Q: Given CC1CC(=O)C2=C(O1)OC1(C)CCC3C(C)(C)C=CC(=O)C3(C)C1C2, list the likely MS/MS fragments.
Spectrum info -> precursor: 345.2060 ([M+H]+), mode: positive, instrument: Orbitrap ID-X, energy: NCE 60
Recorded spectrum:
```
119.0855 Th, 100
105.0697 Th, 87
145.1013 Th, 86
69.0332 Th, 81
99.0075 Th, 69
43.0177 Th, 68
107.0854 Th, 62
159.1170 Th, 57
```
